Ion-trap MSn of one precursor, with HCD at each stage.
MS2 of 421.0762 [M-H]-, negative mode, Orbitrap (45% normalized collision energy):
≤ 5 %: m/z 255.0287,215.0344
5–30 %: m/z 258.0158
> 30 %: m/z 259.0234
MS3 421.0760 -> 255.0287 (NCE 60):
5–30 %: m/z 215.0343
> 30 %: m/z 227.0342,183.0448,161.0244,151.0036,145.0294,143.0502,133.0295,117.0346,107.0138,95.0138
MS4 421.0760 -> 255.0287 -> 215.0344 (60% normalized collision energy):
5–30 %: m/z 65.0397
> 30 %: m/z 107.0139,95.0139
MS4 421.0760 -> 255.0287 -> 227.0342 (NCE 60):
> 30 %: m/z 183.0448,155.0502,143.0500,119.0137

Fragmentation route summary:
C19H17O11- -(C5H10O6)-> C14H7O5- -(C2O)-> C12H7O4-
C19H17O11- -(C5H10O6)-> C14H7O5- -(CO)-> C13H7O4-
formula	C19H18O11
smiles	O=c1c2c(O)cc(OC3OC(CO)C(O)C(O)C3O)cc2oc2c(O)ccc(O)c12
